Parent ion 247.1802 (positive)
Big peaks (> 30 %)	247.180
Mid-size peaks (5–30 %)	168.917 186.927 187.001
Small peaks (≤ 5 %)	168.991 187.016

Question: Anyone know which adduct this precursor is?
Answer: [M+H-H2O]+
Question: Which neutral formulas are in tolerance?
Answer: C15H24N2O2 (-1.1 ppm), C10H25ClN6 (+2.1 ppm), C8H24N8S (-3.7 ppm); 4 CHNOPSFCl formulas within 5 ppm
Question: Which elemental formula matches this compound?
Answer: C15H24N2O2
Question: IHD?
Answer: 5
Question: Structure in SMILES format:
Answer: O=C1CCCC2C3CCC[N+]4([O-])CCCC(CN12)C34
Question: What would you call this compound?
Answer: Oxysophoridine
Question: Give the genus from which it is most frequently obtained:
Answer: Sophora
Question: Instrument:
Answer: Orbitrap ID-X
Question: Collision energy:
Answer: NCE 20%
